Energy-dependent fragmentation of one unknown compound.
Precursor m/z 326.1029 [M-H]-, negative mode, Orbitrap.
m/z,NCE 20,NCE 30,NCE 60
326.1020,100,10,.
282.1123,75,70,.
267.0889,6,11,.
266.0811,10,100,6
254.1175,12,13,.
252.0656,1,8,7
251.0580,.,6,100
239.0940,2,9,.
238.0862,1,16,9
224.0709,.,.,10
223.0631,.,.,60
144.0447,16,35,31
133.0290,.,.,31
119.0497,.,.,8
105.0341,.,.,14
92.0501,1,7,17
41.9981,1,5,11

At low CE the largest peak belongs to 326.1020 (C18H16NO5-); by high CE, 251.0580 (C15H9NO3-) is largest.
fragments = 282.1123 C17H16NO3-, 267.0889 C16H13NO3-, 266.0811 C16H12NO3-, 254.1175 C16H16NO2-, 251.0580 C15H9NO3-, 238.0862 C15H12NO2-, 144.0447 C9H6NO-, 133.0290 C8H5O2-
formula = C18H17NO5
class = Cinnamic acids and derivatives / Cinnamic acid amides
smiles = COc1ccc(C=CC(=O)Nc2ccccc2C(=O)O)cc1OC
name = tranilast
